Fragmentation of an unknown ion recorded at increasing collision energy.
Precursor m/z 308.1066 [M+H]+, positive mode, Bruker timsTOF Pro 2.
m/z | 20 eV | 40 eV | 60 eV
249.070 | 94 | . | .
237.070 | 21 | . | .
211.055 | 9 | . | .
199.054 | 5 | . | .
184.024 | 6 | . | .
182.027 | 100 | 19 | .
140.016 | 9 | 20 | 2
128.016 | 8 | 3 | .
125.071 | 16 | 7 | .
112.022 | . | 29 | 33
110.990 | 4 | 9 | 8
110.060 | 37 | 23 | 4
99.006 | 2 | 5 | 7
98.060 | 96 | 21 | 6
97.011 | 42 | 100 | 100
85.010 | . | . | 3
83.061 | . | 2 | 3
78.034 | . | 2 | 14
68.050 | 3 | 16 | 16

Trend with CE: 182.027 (C8H8NO2S+) dominant early, 97.011 (C5H5S+) dominant late.
Q: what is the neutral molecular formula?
C14H17N3O3S
Candidate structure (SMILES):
CC(=O)NCc1ccc(C(=O)NCc2c(C)noc2C)s1
Proper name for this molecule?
N-[(3,5-dimethyl-1,2-oxazol-4-yl)methyl]-5-(acetamidomethyl)thiophene-2-carboxamide
